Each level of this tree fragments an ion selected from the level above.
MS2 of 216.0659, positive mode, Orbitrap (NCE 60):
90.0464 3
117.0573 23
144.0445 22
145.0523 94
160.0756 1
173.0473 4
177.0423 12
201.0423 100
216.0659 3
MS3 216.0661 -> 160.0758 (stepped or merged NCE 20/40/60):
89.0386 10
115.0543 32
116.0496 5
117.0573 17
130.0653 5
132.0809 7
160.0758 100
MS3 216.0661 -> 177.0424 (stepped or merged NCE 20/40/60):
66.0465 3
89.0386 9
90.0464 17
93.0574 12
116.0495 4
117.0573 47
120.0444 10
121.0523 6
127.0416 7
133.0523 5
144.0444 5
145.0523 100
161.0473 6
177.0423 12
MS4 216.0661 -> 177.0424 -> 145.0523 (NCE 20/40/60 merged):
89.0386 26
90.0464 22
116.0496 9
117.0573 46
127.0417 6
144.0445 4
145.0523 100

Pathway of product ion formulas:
C12H10NO3+ -(C2O2)-> C10H10NO+
C12H10NO3+ -(C3H3)-> C9H7NO3+ -(O2)-> C9H7NO+
adduct	[M+H]+
formula	C12H9NO3
class	Organoheterocyclic compounds > Quinolines and derivatives > Furanoquinolines
smiles	COc1c2ccoc2nc2c(O)cccc12
name	Robustine
